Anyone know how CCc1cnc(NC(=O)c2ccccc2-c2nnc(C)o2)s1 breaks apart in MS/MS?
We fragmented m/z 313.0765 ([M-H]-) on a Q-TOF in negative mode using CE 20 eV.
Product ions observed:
# m/z (Th)	Relative (%)	Annotation
125.018	5	C5H5N2S-
126.025	7	C5H6N2S-
145.041	10	C8H5N2O-
271.066	100	C13H11N4OS-
313.076	7	C15H13N4O2S-
CCS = 173.1
